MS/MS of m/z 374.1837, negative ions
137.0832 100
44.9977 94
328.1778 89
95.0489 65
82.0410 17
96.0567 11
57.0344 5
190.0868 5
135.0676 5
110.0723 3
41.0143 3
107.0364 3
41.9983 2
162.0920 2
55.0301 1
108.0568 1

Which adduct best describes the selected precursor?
[M+HCOO]-
Exact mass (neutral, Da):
329.1852
Formulas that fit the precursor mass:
C9H25ClFN9O (+0.1 ppm), C17H23N5O2 (+1.0 ppm), C11H29Cl2N7 (-2.0 ppm); 13 CHNOPSFCl formulas within 5 ppm
What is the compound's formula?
C17H23N5O2
Write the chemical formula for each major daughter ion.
328.1778 C17H22N5O2-; 190.0868 C11H12NO2-; 137.0832 C6H9N4-; 135.0676 C6H7N4-; 96.0567 C4H6N3-; 95.0489 C4H5N3-; 82.0410 C3H4N3-; 57.0344 C3H5O-
Diagnostic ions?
41.9983 = cyanate
Any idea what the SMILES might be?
Cc1nc2n(n1)CCN(C(=O)NCc1ccc(C(C)(C)O)cc1)C2
Instrument:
Orbitrap ID-X, MSn scans merged into one pseudo-MS2
Which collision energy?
NCE 15/20/40/60 merged
